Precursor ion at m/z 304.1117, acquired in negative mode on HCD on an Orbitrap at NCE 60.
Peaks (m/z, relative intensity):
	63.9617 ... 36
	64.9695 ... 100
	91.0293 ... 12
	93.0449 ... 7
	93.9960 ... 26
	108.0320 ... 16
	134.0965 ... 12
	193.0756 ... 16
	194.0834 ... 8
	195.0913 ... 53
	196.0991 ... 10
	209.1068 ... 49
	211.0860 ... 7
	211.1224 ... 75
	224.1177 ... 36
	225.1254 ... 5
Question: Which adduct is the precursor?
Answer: [M-H]-
Question: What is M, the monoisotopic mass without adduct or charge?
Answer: 305.1198
Question: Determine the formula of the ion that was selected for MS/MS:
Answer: C15H18N3O2S-
Question: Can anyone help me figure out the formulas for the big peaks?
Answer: 211.1224 C14H15N2-; 195.0913 C13H11N2-; 64.9695 HO2S-
Question: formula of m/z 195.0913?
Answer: C13H11N2-
Question: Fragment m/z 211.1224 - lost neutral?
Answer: CH3NO2S
Question: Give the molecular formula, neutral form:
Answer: C15H19N3O2S
Question: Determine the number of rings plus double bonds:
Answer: 8
Question: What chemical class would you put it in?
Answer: Organoheterocyclic compounds > Pyridines and derivatives > Pyridinesulfonamides
Question: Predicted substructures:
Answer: aniline nitrogen; sulfonamide; benzene ring; pyridine
Question: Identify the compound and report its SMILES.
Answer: c1(Nc2ncccc2S(=O)(=O)NC)cccc(C(C)C)c1
